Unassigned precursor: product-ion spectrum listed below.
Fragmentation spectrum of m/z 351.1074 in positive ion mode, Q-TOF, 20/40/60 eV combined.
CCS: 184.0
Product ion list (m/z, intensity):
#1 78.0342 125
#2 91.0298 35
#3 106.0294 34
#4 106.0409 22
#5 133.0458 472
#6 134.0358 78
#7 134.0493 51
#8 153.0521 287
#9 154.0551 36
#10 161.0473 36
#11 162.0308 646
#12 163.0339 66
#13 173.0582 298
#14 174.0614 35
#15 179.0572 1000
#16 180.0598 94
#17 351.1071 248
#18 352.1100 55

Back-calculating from [M+H]+, 351.1074 - 1.0073 yields a neutral mass of 350.1001 Da.
formula_candidates=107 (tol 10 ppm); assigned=C16H13F3N4O2; error=+3.0 ppm; rdbe=11
Working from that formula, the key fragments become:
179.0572 C7H7N4O2+, loss of C9H7F3
173.0582 C9H8F3+, loss of C7H6N4O2
162.0308 C7H4N3O2+, loss of C9H10F3N
Product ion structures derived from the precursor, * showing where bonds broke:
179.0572 *NC(=O)c1cccn2c(=O)[nH]nc12
173.0582 *C(C)c1cccc(C(F)(F)F)c1
162.0308 *C(=O)c1cccn2c(=O)[nH]nc12
Match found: C16H13F3N4O2 / c1ccc(C(C)NC(=O)c2cccn3c(=O)[nH]nc23)cc1C(F)(F)F
